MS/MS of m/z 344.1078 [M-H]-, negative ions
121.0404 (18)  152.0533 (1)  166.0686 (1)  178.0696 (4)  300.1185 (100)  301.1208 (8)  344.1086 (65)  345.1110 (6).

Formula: C17H19N3O3S
Smiles: O=C(O)c1ccc(C(=O)NCCCc2nc3c(s2)CCCC3)nc1
Name: 6-{[3-(4,5,6,7-tetrahydro-1,3-benzothiazol-2-yl)propyl]carbamoyl}pyridine-3-carboxylic acid
Instrument: Bruker timsTOF Pro 2
Collision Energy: 20/40/60 eV combined
Ccs: 180.3
